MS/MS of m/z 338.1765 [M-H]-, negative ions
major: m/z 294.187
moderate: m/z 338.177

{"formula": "C21H25NO3", "neutral_losses": "CO2 (carbon dioxide) to 294.187", "smiles": "CC(c1ccc(C(=O)O)o1)N1CCC2(CCc3ccccc3C2)CC1", "instrument": "Bruker timsTOF Pro 2", "collision_energy": "20/40/60 eV combined", "ccs": "187.6"}
